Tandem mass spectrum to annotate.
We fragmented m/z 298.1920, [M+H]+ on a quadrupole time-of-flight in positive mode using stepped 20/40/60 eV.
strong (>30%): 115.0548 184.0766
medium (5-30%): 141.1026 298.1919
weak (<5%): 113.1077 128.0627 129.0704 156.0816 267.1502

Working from [M+H]+: M = 298.1920 - 1.0073 = 297.1847 Da.
Candidates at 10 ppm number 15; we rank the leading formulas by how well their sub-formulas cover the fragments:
C18H23N3O +2.1 ppm, 100%
C8H21F2N9O +3.4 ppm, 99%
C10H27N5O3S +4.2 ppm, 69%
C10H25ClFN7 +1.1 ppm, 67%
C11H20FN9 +7.2 ppm, 28%
Top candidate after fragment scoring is C18H23N3O at +2.1 ppm with RDBE 9.
Identify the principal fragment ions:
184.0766 C12H10NO+, loss of C6H14N2
141.1026 C7H13N2O+, loss of C11H11N
So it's CNC1CCCN(C(=O)c2ccc(-c3ccccc3)n2C)C1, which fits C18H23N3O.
